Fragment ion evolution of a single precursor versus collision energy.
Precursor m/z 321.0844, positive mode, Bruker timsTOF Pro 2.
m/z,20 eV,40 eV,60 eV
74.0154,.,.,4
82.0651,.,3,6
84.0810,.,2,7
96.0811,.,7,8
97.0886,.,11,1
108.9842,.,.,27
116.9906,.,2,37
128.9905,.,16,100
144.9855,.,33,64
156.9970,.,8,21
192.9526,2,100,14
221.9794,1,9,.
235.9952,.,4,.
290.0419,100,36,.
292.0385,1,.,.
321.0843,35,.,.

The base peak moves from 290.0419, C12H14ClFNO2S+, at the lowest energy to 128.9905, C6H3ClF+, at the highest.
1. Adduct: [M+H]+
2. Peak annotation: 290.0419 C12H14ClFNO2S+; 192.9526 C6H3ClFO2S+; 128.9905 C6H3ClF+; 108.9842 C6H2Cl+; 97.0886 C6H11N+
3. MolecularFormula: C13H18ClFN2O2S
4. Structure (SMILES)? c1(Cl)ccc(S(=O)(=O)N2CCC(CNC)CC2)c(F)c1
